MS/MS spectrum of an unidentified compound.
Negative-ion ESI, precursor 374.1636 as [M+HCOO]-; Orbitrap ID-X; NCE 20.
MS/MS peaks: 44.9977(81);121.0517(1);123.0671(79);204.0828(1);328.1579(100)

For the [M+HCOO]- case the neutral comes to 374.1636 - 44.9982 = 329.1654 Da.
17 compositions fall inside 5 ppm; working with C17H20FN5O (+0.6 ppm; RDBE 10).
Diagnostic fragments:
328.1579 C17H19FN5O-, loss of formic acid from the adduct (CH2O2)
123.0671 C5H7N4-, loss of C13H14FNO3
Top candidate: N-({1-[(4-fluorophenyl)methyl]cyclopropyl}methyl)-5H,6H,7H,8H-[1,2,4]triazolo[1,5-a]pyrazine-7-carboxamide, C17H20FN5O, SMILES O=C(NCC1(Cc2ccc(F)cc2)CC1)N1CCn2ncnc2C1
